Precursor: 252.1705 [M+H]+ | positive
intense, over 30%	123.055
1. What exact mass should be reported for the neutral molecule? 251.1634
2. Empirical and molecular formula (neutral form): C13H21N3O2
3. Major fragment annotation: 123.055 C6H7N2O+
4. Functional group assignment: amide; alcohol; pyrazole
5. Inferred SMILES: Cc1c(C(=O)N2CCCC(C)(O)CC2)cnn1C
6. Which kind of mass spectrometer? Orbitrap ID-X
7. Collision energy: NCE 60%
